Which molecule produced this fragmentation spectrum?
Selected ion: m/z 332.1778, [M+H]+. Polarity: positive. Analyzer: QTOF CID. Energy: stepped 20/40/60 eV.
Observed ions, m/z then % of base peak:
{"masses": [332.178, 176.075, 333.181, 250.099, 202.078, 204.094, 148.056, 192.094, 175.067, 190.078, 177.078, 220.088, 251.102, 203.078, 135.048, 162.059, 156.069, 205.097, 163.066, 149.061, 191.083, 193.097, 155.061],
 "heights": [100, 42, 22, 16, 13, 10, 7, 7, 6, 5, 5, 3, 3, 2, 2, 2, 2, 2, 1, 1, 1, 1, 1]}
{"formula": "C18H22FN3O2", "smiles": "O=C(COC1CCCCC1)NCc1ccc(-n2ccnc2)c(F)c1"}
